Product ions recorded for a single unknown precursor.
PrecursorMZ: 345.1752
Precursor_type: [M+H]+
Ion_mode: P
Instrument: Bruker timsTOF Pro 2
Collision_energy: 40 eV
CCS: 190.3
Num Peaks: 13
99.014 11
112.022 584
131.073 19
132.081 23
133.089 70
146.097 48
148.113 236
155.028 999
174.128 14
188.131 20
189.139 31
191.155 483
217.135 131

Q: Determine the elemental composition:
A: C18H24N4OS
Q: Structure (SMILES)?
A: Cc1cccc(N2CCN(C(=O)NCCc3nccs3)CC2)c1C
Q: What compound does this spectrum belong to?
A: 4-(2,3-dimethylphenyl)-N-[2-(1,3-thiazol-2-yl)ethyl]piperazine-1-carboxamide
